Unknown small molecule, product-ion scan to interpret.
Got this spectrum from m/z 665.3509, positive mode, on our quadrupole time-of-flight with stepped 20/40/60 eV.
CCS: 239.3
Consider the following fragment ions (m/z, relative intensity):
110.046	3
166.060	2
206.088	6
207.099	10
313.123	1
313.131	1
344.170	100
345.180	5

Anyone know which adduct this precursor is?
[2M+Na]+
Molecule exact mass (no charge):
321.1801
Interpreted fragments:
344.170 C15H23N5NaO3+
Formula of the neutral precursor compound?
C15H23N5O3
Determine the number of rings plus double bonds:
7
Structure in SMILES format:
CNC(=O)NCC(=O)N1CCC(Oc2cccnc2N(C)C)C1
